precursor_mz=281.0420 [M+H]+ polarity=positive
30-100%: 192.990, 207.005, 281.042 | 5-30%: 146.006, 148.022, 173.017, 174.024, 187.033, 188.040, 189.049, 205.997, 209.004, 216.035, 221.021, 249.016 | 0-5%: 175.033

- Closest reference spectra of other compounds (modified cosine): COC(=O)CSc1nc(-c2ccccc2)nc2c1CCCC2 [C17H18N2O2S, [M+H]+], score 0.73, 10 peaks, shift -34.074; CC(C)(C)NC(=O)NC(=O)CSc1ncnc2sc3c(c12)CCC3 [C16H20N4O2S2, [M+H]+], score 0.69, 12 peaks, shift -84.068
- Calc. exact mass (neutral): 280.0340
- Which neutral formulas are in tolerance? C9H13FN2O3S2 (-1.6 ppm), C12H12N2O2S2 (+2.5 ppm), C8H13Cl2F3N2O (-3.5 ppm), C13H13O3PS (+8.6 ppm); 60 CHNOPSFCl formulas within 10 ppm
- Write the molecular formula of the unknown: C12H12N2O2S2
- Which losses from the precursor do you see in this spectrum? CH4O (methanol) to 249.016
- What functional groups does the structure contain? ester, methoxy, thioether, thiophene, pyrimidine
- SMILES: COC(=O)CSc1ncnc2sc3c(c12)CCC3
- Compound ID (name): methyl 2-{7-thia-9,11-diazatricyclo[6.4.0.0,2,6]dodeca-1(12),2(6),8,10-tetraen-12-ylsulfanyl}acetate
- Instrument: Bruker timsTOF Pro 2
- CE: stepped 20/40/60 eV
- Collision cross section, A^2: 160.4
